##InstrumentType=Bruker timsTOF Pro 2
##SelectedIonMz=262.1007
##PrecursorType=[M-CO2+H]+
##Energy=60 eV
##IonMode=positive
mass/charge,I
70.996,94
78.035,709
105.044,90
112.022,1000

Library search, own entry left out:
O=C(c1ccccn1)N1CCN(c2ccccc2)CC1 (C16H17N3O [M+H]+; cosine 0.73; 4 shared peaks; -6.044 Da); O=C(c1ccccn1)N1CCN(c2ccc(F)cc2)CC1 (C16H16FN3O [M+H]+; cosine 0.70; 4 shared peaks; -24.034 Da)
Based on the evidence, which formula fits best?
C14H15N3O3S
Interpreted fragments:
112.022 C5H6NS+, 78.035 C5H4N+
Any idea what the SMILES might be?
CCN(CCc1nccs1)C(=O)c1ccc(C(=O)O)cn1
So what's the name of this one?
6-{ethyl[2-(1,3-thiazol-2-yl)ethyl]carbamoyl}pyridine-3-carboxylic acid
